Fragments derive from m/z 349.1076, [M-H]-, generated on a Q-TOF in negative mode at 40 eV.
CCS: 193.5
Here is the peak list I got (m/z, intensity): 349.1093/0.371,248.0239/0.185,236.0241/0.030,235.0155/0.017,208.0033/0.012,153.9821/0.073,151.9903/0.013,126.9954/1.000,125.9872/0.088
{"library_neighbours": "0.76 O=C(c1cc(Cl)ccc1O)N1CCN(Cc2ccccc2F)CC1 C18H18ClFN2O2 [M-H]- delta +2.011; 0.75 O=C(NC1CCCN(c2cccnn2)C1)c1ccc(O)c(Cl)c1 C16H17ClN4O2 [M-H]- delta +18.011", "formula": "C16H19ClN4O3", "precursor_ion": "C16H18ClN4O3-", "fragments": "248.0239 C11H7ClN3O2-, 126.9954 C6H4ClO-", "rdbe": "9", "groups": "amide, phenol, tertiary amine, benzene ring, morpholine, pyrazole, aryl chloride", "smiles": "O=C(Nc1cnn(CCN2CCOCC2)c1)c1ccc(O)c(Cl)c1"}
